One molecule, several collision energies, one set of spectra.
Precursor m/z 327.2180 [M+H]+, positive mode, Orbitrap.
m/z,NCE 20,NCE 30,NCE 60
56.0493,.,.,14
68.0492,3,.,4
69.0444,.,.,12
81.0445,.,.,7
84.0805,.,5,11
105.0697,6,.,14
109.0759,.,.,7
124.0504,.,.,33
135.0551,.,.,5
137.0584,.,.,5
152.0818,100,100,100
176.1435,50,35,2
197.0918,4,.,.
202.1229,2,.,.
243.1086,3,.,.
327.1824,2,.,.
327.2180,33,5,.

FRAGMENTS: 176.1435 C12H18N+; 152.0818 C7H10N3O+; 124.0504 C5H6N3O+; 105.0697 C8H9+; 84.0805 C5H10N+; 69.0444 C3H5N2+; 56.0493 C3H6N+
FORMULA: C19H26N4O
SMILES: CCc1nn(C)cc1NC(=O)N1CCC(c2ccccc2C)CC1
